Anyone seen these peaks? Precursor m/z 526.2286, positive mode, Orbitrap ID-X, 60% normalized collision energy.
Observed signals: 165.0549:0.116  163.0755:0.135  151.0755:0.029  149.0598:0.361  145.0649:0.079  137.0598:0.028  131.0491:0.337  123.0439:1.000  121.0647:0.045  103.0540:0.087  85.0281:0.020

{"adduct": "[M+NH4]+", "neutral_mass": "508.1945", "precursor_ion": "C25H36NO11+", "fragments": "165.0549 C9H9O3+, 163.0755 C10H11O2+, 149.0598 C9H9O2+, 131.0491 C9H7O+, 123.0439 C7H7O2+", "formula": "C25H32O11", "np_class": "Shikimates and Phenylpropanoids; Diarylheptanoids; Linear diarylheptanoids", "groups": "ketone, phenol, alcohol, glycoside, benzene ring", "name": "Hirsutanonol5-O-glucoside", "smiles": "C(O)C1OC(OC(CCc2ccc(O)c(O)c2)CC(=O)CCc2ccc(O)c(O)c2)C(O)C(O)C1O", "main_family": "Betulaceae"}
